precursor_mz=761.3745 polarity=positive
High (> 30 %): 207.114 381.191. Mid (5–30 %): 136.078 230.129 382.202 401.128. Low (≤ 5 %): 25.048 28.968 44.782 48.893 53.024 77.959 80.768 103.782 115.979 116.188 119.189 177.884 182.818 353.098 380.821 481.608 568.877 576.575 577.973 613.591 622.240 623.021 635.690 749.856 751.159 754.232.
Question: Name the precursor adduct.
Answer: [2M+H]+
Question: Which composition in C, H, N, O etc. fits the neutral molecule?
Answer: C21H24N4O3
Question: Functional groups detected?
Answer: amide, methoxy, tertiary amine, benzene ring
Question: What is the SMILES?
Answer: CCc1ccc(-c2noc(CN(C)CC(=O)Nc3cccc(OC)c3)n2)cc1
Question: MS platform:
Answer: Bruker timsTOF Pro 2
Question: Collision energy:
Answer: 20/40/60 eV combined
Question: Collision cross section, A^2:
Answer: 261.9
